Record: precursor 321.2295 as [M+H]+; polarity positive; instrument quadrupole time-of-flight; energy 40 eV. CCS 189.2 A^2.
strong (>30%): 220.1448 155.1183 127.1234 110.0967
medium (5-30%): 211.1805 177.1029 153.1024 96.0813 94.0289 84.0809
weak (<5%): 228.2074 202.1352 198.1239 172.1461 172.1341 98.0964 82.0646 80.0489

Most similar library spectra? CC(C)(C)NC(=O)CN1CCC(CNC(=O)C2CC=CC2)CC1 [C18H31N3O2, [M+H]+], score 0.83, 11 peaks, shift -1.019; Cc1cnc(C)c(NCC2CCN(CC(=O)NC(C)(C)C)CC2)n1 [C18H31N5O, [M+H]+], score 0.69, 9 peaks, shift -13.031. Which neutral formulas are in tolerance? C17H28N4O2 (+3.1 ppm), C17H36OS2 (+4.6 ppm), C12H29ClN8 (+5.8 ppm), C16H32O6 (+7.3 ppm), C12H26F2N8 (-8.2 ppm); 12 CHNOPSFCl formulas within 10 ppm. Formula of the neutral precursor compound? C17H28N4O2. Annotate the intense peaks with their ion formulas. 220.1448 C12H18N3O+; 127.1234 C7H15N2+; 110.0967 C7H12N+. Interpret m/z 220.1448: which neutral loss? C5H11NO. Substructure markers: 84.0809 = tetrahydropyridinium (piperidine type). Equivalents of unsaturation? 6. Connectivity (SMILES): CC(C)(C)NC(=O)CN1CCC(CNC(=O)c2ccc[nH]2)CC1.
